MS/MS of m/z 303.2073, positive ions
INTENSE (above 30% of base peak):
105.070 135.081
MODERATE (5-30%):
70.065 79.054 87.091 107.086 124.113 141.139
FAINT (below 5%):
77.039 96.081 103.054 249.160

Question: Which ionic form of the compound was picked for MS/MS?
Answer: [M+H]+
Question: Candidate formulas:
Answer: C11H26N8S (-0.3 ppm), C18H26N2O2 (+2.0 ppm), C8H24F2N8O2 (+3.3 ppm), C17H31ClO2 (-4.1 ppm); 10 CHNOPSFCl formulas within 10 ppm
Question: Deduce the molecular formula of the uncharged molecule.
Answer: C18H26N2O2
Question: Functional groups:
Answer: amide, methoxy, tertiary amine, benzene ring, pyrrolidine
Question: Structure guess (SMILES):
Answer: COc1ccc(C)cc1CC(=O)NC1CCN(CC2CC2)C1
Question: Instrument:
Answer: Bruker timsTOF Pro 2
Question: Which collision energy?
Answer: 40 eV
Question: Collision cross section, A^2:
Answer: 176.7
